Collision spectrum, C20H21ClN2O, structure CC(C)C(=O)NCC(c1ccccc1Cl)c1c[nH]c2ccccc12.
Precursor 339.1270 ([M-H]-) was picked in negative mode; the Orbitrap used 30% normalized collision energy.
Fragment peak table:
# Minor, up to 5%
118.0290 / 125.0152 / 203.0723 [C15H9N-] / 218.0590
# Intermediate, 5 to 30%
132.0444 / 157.0758 [C10H9N2-] / 204.0804 [C15H10N-] / 226.0408 / 240.0568 [C15H11ClN-]
# Dominant, over 30%
86.0603 [C4H8NO-] / 227.1172 [C14H15N2O-] / 239.0489 / 254.0360 / 339.1247 [C20H20ClN2O-]
